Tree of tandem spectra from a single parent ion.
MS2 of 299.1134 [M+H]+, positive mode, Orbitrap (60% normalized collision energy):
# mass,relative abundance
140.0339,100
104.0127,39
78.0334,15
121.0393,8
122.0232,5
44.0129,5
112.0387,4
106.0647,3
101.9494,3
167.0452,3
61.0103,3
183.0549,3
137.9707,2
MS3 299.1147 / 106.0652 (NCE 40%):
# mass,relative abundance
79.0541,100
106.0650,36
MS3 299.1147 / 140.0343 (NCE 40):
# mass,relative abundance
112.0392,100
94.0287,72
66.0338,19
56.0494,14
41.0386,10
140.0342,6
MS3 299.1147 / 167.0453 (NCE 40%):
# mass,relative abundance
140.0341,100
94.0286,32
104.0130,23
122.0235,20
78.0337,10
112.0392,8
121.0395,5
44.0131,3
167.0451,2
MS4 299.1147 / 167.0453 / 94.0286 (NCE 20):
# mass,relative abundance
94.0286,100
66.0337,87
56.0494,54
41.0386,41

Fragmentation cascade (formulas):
C15H15N4O3+, minus C8H7N3O3 gives C7H8N+
FORMULA	C15H14N4O3
SMILES	NC(=O)c1cccc(C(=O)NC(C(N)=O)c2ccccc2)n1
